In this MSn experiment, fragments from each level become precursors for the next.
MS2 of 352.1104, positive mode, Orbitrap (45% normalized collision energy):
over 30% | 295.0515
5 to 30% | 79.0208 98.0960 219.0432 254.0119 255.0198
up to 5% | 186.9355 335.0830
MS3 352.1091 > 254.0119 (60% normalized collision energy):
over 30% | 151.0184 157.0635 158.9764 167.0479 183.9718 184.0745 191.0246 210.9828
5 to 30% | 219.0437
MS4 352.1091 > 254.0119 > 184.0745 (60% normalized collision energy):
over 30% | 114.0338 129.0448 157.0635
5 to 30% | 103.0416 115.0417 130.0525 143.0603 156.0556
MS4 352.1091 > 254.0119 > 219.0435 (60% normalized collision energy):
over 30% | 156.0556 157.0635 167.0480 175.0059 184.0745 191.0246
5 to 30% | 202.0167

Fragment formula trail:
C16H20Cl2N5+ -(C6H12N)-> C10H8Cl2N4+ -(Cl2)-> C10H8N4+
C16H20Cl2N5+ -(C6H12N)-> C10H8Cl2N4+ -(Cl)-> C10H8ClN4+
By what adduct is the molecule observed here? [M+H]+. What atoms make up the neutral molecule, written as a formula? C16H19Cl2N5. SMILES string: CC1CN(c2ncc(-c3cccc(Cl)c3Cl)c(N)n2)CC(C)N1.
